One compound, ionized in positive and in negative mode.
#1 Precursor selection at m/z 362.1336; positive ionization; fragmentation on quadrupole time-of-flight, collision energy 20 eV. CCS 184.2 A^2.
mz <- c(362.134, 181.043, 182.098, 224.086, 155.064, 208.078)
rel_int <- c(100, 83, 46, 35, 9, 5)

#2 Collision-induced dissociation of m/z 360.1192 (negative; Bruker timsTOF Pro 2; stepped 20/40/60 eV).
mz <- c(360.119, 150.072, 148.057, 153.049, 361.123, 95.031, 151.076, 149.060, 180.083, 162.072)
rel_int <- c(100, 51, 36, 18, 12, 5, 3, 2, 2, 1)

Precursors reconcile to 361.1263 from 362.1336 as [M+H]+, 361.1265 from 360.1192 as [M-H]-.
Neutral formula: C18H20FN3O2S
Formula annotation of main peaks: from the [M+H]+ precursor, 224.086 C10H14N3OS+, 208.078 C11H11FNO2+, 182.098 C10H13FNO+, 181.043 C8H9N2OS+, 155.064 C7H11N2S+
2D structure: O=C(Nc1nc2c(s1)CCCC2)N1CCOCC1c1ccc(F)cc1
Title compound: 3-(4-fluorophenyl)-N-(4,5,6,7-tetrahydro-1,3-benzothiazol-2-yl)morpholine-4-carboxamide
